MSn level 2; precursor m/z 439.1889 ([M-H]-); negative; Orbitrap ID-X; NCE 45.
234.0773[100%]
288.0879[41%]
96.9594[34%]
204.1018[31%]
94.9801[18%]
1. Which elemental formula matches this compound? C25H24N6O2
2. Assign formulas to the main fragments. 288.0879 C16H10N5O-
3. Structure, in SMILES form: CCOc1cccc(CNC(=O)CCc2nnc3c4cc(-c5ccccc5)nn4ccn23)c1
